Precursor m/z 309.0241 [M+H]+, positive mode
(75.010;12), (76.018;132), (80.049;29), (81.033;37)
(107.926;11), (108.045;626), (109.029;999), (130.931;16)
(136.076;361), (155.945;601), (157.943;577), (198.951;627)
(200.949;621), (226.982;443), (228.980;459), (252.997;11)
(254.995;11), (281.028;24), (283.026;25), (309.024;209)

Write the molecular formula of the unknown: C13H13BrN2O2. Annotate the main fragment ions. 226.982 C8H8BrN2O+; 198.951 C6H4BrN2O+; 155.945 C5H3BrN+; 109.029 C6H5O2+; 108.045 C6H6NO+. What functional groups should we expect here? amide; pyridine; furan; aryl bromide. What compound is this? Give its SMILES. CCN(C(=O)c1occc1C)c1ccc(Br)cn1. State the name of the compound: N-(5-bromopyridin-2-yl)-N-ethyl-3-methylfuran-2-carboxamide. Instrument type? Bruker timsTOF Pro 2. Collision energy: stepped 20/40/60 eV. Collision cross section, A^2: 158.0.
